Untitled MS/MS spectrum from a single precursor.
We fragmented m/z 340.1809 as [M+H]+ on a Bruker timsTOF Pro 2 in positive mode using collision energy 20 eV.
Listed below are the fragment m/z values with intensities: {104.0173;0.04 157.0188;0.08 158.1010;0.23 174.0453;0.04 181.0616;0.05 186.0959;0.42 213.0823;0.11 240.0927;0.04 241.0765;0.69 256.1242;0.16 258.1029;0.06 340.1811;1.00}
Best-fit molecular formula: C15H25N5O2S. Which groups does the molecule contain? amide, thioether. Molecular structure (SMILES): CC(Sc1nnnn1C1CCOCC1)C(=O)NC1CCCCC1.
